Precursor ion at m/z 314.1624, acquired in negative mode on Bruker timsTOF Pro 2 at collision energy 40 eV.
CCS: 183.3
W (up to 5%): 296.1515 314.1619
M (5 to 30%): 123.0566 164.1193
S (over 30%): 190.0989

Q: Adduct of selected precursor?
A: [M-H]-
Q: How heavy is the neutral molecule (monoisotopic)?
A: 315.1695
Q: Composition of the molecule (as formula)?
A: C16H21N5O2
Q: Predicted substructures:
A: amide; pyrazole
Q: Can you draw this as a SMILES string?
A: Cc1n[nH]c(=O)c(C(=O)Nc2cc(C3CCCCC3)[nH]n2)c1C
